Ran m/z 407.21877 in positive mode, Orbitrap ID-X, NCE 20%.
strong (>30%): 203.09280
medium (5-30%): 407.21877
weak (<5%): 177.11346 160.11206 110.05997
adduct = [M+H]+
candidate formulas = C14H27F5N6O2 (-0.2 ppm), C22H26N6O2 (-0.6 ppm), C16H31ClF4N4O (-1.9 ppm), C12H32FN6O6P (+2.5 ppm); 49 CHNOPSFCl formulas within 5 ppm
formula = C22H26N6O2
fragments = 203.09280 C10H11N4O+, 177.11346 C9H13N4+
groups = amide; lactam; benzene ring; pyrazole
smiles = CCn1cc(-c2nn(C)cc2C(=O)NC2CCCN(c3ccc(C)cc3)C2=O)cn1
